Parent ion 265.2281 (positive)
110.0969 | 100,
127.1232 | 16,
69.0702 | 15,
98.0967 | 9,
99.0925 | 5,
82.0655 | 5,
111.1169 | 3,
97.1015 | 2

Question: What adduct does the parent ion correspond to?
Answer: [M+H]+
Question: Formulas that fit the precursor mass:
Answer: C13H29FN2O2 (-1.8 ppm), C16H28N2O (+2.5 ppm), C9H25FN8 (+8.3 ppm)
Question: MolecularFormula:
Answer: C16H28N2O
Question: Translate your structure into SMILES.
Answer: O=C(CC1CCCCCC1)N1CCC2(CCCN2)C1
Question: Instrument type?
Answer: Bruker timsTOF Pro 2
Question: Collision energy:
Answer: 40 eV
Question: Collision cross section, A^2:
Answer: 170.2
